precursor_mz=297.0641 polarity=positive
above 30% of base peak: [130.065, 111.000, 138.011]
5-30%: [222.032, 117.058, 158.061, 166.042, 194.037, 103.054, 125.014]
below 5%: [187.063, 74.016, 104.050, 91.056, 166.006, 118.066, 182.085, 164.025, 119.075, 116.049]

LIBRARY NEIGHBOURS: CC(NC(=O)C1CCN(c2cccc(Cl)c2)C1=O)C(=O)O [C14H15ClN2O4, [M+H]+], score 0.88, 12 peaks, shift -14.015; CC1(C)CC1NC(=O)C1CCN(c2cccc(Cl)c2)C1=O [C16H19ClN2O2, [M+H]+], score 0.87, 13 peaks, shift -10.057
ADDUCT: [M+H]+
FORMULA: C13H13ClN2O4
SMILES: O=C(O)CNC(=O)C1CCN(c2cccc(Cl)c2)C1=O
INSTRUMENT: Bruker timsTOF Pro 2
COLLISION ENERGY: 60 eV
CCS: 167.3
